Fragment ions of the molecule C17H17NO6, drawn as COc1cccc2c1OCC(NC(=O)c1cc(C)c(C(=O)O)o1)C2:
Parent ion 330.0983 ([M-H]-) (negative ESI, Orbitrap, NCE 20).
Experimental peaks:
80.0501 90, 96.0450 31, 124.0399 1000, 242.1181 25, 258.1130 77, 286.1081 705
